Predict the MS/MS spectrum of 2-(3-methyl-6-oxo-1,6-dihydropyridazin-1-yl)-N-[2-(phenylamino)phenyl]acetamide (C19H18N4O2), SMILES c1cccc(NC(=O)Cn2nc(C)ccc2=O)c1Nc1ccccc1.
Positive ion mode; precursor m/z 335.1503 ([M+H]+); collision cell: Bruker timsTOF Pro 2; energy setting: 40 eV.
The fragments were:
Big peaks | 123.0560 [C6H7N2O+]
Mid-size peaks | 95.0609 [C5H7N2+] 151.0510 [C7H7N2O2+] 207.0928 [C14H11N2+]
Small peaks | 105.0448 [C6H5N2+] 206.0843 [C14H10N2+]
CCS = 177.6
